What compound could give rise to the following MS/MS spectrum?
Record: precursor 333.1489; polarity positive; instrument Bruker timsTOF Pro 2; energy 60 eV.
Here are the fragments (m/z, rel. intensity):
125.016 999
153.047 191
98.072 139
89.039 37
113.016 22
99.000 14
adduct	[M+H]+
formula	C17H21ClN4O
smiles	Cc1nc(C)n(C2CN(C(=O)C(C)(C)c3cccc(Cl)c3)C2)n1
